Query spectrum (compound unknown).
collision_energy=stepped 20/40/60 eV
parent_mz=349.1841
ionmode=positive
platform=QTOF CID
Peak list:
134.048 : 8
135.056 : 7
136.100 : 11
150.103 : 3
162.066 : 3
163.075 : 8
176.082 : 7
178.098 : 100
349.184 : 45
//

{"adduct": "[M+H]+", "neutral_mass": "348.1762", "precursor_ion": "C18H23F2N4O+", "fragments": "178.098 C9H12N3O+; 176.082 C9H10N3O+; 163.075 C8H9N3O+; 162.066 C8H8N3O+; 136.100 C8H12N2+; 135.056 C7H7N2O+; 134.048 C7H6N2O+", "formula": "C18H22F2N4O", "rdbe": "9", "groups": "aniline nitrogen, urea, benzene ring, pyridine, aryl fluoride", "smiles": "CC(c1cc(F)ccc1F)N(C)C(=O)NCc1ccnc(N(C)C)c1"}
